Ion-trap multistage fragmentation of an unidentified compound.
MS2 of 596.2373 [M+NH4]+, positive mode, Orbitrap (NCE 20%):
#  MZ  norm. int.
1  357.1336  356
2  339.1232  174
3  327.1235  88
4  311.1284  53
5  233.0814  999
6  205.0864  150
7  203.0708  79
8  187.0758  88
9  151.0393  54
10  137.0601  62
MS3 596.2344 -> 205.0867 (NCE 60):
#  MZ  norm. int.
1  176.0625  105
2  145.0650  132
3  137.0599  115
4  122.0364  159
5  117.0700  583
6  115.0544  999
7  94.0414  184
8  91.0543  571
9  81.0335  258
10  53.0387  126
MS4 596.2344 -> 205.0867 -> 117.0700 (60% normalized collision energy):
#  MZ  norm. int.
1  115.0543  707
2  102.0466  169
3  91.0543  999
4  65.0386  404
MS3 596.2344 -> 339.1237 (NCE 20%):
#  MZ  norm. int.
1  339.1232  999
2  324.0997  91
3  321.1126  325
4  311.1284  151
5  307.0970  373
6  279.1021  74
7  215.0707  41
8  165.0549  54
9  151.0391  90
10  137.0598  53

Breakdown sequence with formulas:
C28H38NO13+ -(C16H25NO10)-> C12H13O3+ -(C3H4O3)-> C9H9+
C28H38NO13+ -(C8H19NO8)-> C20H19O5+
formula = C28H34O13
class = Lignans, neolignans and related compounds > Lignan glycosides
np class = Shikimates and Phenylpropanoids > Lignans
smiles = COc1cc(C2OCC3(OC(C)=O)C(c4ccc(OC5OC(CO)C(O)C(O)C5O)c(OC)c4)OCC23)ccc1O
name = 8-Hydroxypinoresinol-acetat
